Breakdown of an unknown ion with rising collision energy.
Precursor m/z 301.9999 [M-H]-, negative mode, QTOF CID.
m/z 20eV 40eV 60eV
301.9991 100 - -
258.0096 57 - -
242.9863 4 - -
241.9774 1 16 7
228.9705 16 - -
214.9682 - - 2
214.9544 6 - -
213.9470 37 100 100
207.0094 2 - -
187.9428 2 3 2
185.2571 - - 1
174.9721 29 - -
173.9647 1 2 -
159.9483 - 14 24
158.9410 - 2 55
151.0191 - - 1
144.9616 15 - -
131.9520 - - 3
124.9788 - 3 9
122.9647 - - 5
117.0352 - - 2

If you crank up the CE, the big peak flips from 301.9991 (C12H10Cl2NO4-) to 213.9470 (C8H2Cl2NO2-).
fragments: 258.0096 C11H10Cl2NO2-, 241.9774 C10H6Cl2NO2-, 213.9470 C8H2Cl2NO2-, 174.9721 C7H5Cl2O-, 159.9483 C6H2Cl2O-, 158.9410 C6HCl2O-, 144.9616 C6H3Cl2-
formula: C12H11Cl2NO4
smiles: COc1c(Cl)cc(C(=O)NC2(C(=O)O)CC2)cc1Cl
name: 1-(3,5-dichloro-4-methoxybenzamido)cyclopropane-1-carboxylic acid
